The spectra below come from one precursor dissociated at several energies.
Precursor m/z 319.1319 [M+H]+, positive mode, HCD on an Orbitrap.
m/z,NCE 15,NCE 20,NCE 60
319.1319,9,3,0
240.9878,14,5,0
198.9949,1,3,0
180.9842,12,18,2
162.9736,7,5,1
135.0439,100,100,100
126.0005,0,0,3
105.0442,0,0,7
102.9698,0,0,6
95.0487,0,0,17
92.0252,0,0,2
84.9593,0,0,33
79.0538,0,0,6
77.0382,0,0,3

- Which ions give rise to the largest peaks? 135.0439 C8H7O2+; 95.0487 C6H7O+
- Molecular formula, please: C21H18O3
- Proposed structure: COc1ccccc1C(=O)Oc1ccc(-c2ccc(C)cc2)cc1
- Which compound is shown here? 4'-methyl[1,1'-biphenyl]-4-yl 2-methoxybenzoate
